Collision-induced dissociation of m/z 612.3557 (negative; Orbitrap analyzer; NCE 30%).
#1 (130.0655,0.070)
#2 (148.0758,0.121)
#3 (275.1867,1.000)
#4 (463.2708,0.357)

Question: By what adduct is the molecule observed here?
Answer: [M-H]-
Question: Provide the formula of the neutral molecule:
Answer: C36H47N5O4
Question: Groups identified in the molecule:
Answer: amide, alcohol, tertiary amine, benzene ring, pyridine, piperazine
Question: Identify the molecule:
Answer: indinavir
Question: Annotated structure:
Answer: CC(C)(C)NC(=O)C1CN(Cc2cccnc2)CCN1CC(O)CC(Cc1ccccc1)C(=O)NC1c2ccccc2CC1O
